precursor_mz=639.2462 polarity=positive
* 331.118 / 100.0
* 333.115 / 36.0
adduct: [2M+Na]+
neutral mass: 308.1292
formula: C16H21ClN2O2
fragments: 331.118 C16H21ClN2NaO2+
instrument: Bruker timsTOF Pro 2
collision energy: 60 eV
ccs: 238.6
